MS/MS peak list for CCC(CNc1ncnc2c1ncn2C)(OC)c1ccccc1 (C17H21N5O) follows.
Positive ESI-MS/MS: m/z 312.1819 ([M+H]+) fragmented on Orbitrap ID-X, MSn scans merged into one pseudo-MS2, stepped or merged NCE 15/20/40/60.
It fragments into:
      m/z      Int.
===================
  91.0542      0.36
 108.0556      0.05
 116.0620      0.06
 131.0855      0.24
 133.0508      0.08
 150.0773      0.52
 162.0774      0.07
 280.1557      1.00
